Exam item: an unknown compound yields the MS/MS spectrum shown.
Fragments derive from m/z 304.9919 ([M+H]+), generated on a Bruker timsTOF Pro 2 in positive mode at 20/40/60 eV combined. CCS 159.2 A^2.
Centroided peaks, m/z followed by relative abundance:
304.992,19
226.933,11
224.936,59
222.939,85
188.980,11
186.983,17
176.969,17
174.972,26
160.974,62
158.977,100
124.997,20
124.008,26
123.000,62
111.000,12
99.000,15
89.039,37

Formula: C11H10Cl2N2O2S
Smiles: Clc1cc(Cl)c(C)cc1S(=O)(=O)n1ccc(C)n1
Name: 1-(2,4-dichloro-5-methylbenzenesulfonyl)-3-methyl-1H-pyrazole
